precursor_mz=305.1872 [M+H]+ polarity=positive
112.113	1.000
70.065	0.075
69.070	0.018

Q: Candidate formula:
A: C17H24N2O3
Q: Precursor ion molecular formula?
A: C17H25N2O3+
Q: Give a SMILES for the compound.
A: CC1CCN(CC(=O)Nc2ccc3c(c2)OCCCO3)CC1
Q: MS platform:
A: Bruker timsTOF Pro 2
Q: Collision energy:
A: 40 eV
Q: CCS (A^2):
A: 179.5
